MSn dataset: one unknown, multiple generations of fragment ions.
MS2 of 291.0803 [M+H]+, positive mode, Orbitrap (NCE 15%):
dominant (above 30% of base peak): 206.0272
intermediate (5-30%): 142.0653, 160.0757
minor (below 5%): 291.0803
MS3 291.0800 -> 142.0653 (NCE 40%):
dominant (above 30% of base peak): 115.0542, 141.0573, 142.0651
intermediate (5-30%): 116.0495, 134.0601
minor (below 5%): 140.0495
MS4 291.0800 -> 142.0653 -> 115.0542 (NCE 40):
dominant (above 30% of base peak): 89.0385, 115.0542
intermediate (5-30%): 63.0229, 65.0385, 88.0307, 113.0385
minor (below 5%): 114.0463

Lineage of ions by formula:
C14H15N2O3S+ -(C4H7NO3S)-> C10H8N+ -(CHN)-> C9H7+
1. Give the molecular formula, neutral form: C14H14N2O3S
2. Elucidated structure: O=C(NS(=O)(=O)Cc1cccc2cccnc12)C1CC1
